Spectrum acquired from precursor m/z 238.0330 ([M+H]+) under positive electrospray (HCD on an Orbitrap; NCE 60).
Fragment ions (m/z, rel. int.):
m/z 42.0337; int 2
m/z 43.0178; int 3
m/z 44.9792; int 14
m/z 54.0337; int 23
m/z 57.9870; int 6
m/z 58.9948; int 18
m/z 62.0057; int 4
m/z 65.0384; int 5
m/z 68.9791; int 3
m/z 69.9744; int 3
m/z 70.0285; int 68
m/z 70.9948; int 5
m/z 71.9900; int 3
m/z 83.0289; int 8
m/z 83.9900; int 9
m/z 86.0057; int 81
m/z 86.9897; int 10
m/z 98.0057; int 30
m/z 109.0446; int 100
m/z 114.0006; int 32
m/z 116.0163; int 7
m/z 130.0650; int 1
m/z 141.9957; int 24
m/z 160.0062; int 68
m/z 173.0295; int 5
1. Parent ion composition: C11H9FNO2S+
2. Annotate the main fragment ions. 173.0295 C10H7NS+; 141.9957 C5H4NO2S+; 116.0163 C4H6NOS+; 114.0006 C4H4NOS+; 109.0446 C7H6F+; 98.0057 C4H4NS+; 86.0057 C3H4NS+; 83.9900 C3H2NS+
3. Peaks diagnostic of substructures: 109.0446 = fluorobenzyl
4. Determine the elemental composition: C11H8FNO2S
5. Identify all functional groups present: carboxylic acid, benzene ring, thiazole, aryl fluoride
6. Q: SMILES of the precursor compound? O=C(O)c1cnc(Cc2ccccc2F)s1
